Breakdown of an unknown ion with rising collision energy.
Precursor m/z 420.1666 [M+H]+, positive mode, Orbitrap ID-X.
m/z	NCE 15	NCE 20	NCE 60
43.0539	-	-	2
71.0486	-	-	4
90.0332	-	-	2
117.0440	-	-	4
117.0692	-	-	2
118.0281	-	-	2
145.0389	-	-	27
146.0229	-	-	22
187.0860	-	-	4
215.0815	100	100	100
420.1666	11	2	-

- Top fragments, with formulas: 215.0815 C12H11N2O2+
- Formula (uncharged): C22H21N5O4
- What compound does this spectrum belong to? N-{[5-(PHENOXYMETHYL)-1,2,4-OXADIAZOL-3-YL]METHYL}-4-[5-(PROPAN-2-YL)-1,2,4-OXADIAZOL-3-YL]BENZAMIDE
- Can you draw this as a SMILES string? c1(C(=O)NCc2noc(COc3ccccc3)n2)ccc(-c2noc(C(C)C)n2)cc1
